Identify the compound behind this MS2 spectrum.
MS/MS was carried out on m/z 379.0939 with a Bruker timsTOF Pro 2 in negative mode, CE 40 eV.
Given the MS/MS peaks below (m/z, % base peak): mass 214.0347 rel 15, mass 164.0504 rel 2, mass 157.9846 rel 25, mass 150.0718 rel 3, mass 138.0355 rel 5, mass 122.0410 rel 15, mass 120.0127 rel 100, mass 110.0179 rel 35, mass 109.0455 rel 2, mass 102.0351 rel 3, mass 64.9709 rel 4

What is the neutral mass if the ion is [M-H]-? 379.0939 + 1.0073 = 380.1012 Da.
Candidates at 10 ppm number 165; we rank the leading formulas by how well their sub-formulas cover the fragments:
C13H16N8O4S -0.9 ppm, 100%
C18H18F2N2O3S +1.5 ppm, 100%
C19H22FO3PS +0.1 ppm, 99%
Tie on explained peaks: C18H18F2N2O3S vs C13H16N8O4S. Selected C18H18F2N2O3S at +1.5 ppm, RDBE 10.
Annotated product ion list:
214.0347 C9H9FNO2S-, loss of C9H8FNO
157.9846 C6H3FO2S-, loss of C12H14FN2O
122.0410 C7H5FN-, loss of C11H12FNO3S
120.0127 C3H6NO2S-, loss of C15H11F2NO
64.9709 HO2S-, loss of C18H16F2N2O
We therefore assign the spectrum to N(Cc1ccc(C)c(F)c1)C(=O)c1ccc(F)c(S(=O)(=O)N2CCC2)c1, a compound of formula C18H18F2N2O3S.
